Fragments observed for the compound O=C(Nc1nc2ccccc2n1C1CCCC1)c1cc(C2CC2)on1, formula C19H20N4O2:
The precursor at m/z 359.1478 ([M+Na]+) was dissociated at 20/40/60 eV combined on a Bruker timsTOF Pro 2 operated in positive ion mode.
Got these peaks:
S (> 30 %) | 160.0514 [C8H6N3O+],228.1132 [C13H14N3O+],359.1471 [C19H20N4NaO2+]
M (5–30 %) | 132.0559 [C7H6N3+]
W (≤ 5 %) | 105.0456 [C6H5N2+]
CCS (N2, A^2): 197.8
